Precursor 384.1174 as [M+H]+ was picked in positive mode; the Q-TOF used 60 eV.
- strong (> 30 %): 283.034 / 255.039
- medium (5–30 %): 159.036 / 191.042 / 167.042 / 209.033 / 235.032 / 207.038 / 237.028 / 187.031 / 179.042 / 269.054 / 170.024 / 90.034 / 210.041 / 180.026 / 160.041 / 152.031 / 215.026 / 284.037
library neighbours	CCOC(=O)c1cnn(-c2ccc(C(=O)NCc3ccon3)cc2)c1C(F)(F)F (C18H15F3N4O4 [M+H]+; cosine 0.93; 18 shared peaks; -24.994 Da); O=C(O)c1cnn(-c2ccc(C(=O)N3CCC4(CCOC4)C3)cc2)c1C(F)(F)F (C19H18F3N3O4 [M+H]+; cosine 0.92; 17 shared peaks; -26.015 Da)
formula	C17H16F3N3O4
fragments	283.034 C12H6F3N2O3+, 209.033 C10H4F3N2+, 207.038 C7H6F3N2O2+, 191.042 C7H6F3N2O+, 159.036 C6H5F2N2O+
smiles	O(CC)C(=O)c1cnn(-c2ccc(C(=O)N3CC(O)C3)cc2)c1C(F)(F)F
